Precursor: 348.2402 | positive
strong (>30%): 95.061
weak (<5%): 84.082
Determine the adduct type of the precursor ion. [M+H]+. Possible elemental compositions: C18H29N5O2 (+2.3 ppm), C13H27F2N9 (-8.1 ppm), C23H29N3 (-9.3 ppm); 13 CHNOPSFCl formulas within 10 ppm. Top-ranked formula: C18H29N5O2. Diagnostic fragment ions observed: 84.082 = tetrahydropyridinium (piperidine type). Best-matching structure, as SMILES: CN(Cc1cnn(C)c1)C(=O)C1CCCN(C(=O)NC2CCCC2)C1. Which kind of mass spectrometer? Bruker timsTOF Pro 2. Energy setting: 60 eV. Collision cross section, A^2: 191.2.
